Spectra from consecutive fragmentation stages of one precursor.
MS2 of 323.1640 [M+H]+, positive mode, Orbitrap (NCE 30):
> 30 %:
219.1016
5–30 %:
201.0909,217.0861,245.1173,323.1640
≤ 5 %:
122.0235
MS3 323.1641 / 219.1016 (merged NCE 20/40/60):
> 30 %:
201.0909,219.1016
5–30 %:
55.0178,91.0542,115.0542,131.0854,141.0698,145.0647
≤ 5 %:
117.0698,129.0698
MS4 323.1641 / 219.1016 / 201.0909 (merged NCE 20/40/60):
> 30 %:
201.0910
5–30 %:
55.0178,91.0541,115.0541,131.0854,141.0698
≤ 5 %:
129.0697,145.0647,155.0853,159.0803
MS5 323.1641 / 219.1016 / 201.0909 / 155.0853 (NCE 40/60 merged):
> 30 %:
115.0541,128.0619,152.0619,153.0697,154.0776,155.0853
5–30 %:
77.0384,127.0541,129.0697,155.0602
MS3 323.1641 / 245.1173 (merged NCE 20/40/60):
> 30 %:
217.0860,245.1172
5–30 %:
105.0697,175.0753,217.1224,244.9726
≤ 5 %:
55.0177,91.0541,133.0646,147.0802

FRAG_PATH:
C21H23O3+, minus C8H8 gives C13H15O3+, minus H2O gives C13H13O2+, minus CH2O2 gives C12H11+
C21H23O3+, minus C6H6 gives C15H17O3+
- Write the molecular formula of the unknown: C21H22O3
- Inferred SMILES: O=C1CCCC2=C1C(CCc1ccccc1)C1=C(CCCC1=O)O2
